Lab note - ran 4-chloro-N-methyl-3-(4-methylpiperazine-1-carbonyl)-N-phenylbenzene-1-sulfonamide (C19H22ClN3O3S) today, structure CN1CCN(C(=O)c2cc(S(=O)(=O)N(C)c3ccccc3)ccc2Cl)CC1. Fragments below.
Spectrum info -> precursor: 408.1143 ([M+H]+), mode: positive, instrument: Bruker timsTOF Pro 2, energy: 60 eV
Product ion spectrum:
137.987 100
138.994 40
109.992 29
195.045 22
218.037 20
110.999 13
106.065 11
202.958 10
